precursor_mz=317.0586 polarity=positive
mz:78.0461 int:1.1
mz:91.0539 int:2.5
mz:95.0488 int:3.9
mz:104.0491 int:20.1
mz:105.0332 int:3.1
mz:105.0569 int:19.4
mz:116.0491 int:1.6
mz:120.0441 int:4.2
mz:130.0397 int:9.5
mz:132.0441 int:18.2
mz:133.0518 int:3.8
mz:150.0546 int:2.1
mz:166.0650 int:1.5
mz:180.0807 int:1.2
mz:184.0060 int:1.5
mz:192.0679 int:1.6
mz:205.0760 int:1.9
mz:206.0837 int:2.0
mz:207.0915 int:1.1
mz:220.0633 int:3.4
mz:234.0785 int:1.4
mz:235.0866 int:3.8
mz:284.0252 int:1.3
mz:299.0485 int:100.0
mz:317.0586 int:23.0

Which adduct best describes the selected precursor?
[M+H]+
What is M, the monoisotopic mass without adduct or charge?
316.0518
Formulas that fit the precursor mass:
C13H14FO6P (+0.4 ppm), C8H7ClF2N10 (+0.5 ppm), C15H12N2O4S (-1.4 ppm), C8H14F5O5P (+4.5 ppm); 41 CHNOPSFCl formulas within 5 ppm
Best-fit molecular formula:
C15H12N2O4S
Compound:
2-[(1,1-dioxido-1,2-benzisothiazol-3-yl)(methyl)amino]benzoic acid
What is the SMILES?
c1cccc2c1S(=O)(=O)N=C2N(C)c1ccccc1C(=O)O
Which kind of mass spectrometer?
Orbitrap ID-X
CE:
NCE 20/30/60 merged
